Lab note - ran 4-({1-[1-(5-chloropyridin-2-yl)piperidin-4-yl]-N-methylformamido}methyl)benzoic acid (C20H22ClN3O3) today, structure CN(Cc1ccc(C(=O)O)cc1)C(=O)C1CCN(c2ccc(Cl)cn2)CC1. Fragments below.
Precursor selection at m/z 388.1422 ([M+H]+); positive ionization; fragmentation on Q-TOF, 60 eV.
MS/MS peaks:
- >30%: 141.022	167.038
- 5-30%: 107.050	111.995	129.021	131.061	135.045	153.022	193.054	195.069	205.054
- <5%: 77.039	114.011	132.068	139.007	179.037
